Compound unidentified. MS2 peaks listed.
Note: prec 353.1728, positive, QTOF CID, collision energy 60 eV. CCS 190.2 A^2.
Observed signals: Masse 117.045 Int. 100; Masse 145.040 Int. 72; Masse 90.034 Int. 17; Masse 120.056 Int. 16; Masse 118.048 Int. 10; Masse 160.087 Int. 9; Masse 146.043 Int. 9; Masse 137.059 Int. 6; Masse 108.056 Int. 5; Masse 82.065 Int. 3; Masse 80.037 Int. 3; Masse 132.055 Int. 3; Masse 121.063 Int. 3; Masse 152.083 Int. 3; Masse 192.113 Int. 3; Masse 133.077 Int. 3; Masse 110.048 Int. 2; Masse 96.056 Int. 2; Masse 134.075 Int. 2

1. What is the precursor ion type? [M+H]+
2. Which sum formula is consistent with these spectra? C18H20N6O2
3. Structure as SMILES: COC1CC(CNC(=O)c2ccc3[nH]cnc3c2)N(c2ccncn2)C1
